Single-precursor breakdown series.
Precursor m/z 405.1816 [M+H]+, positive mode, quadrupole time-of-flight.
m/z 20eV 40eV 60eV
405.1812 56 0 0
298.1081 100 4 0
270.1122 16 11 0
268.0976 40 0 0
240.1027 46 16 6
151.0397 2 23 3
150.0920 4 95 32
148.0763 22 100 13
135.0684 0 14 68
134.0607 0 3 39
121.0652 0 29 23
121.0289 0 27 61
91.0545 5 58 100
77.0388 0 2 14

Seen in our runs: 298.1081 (C17H16NO4+) tops the low-energy scan, 91.0545 (C7H7+) tops the high-energy scan.
{"fragments": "298.1081 C17H16NO4+; 270.1122 C16H16NO3+; 268.0976 C16H14NO3+; 240.1027 C15H14NO2+; 150.0920 C9H12NO+; 148.0763 C9H10NO+; 135.0684 C8H9NO+; 134.0607 C8H8NO+", "formula": "C24H24N2O4", "smiles": "COc1ccc(C)cc1NC(=O)COc1ccccc1C(=O)NCc1ccccc1", "name": "N-benzyl-2-{[(2-methoxy-5-methylphenyl)carbamoyl]methoxy}benzamide"}
